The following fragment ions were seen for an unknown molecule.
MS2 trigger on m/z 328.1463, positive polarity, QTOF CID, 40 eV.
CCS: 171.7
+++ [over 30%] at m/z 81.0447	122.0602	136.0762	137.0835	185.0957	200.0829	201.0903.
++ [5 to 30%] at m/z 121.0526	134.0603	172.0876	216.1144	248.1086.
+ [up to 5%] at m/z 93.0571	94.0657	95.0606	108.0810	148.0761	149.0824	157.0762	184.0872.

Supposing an [M+H]+ ion, M works out to 328.1463 - 1.0073 = 327.1390 Da.
Taking C18H18FN3O2 from the 41 candidates at 10 ppm (+2.2 ppm error, RDBE 11).
Fragments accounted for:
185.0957 C13H13O+, loss of C5H6FN3O
137.0835 C8H11NO+, loss of C10H8FN2O
136.0762 C8H10NO+, loss of C10H9FN2O
122.0602 C7H8NO+, loss of C11H11FN2O
81.0447 C4H5N2+, loss of C14H14FNO2
Cleavage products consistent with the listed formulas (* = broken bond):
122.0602 *Nc1cc(*)ccc1OC
81.0447 *Cc1ncc[nH]1
Everything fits COc1ccc(COc2cccc(F)c2)cc1NCc1ncc[nH]1, a C18H18FN3O2 molecule.
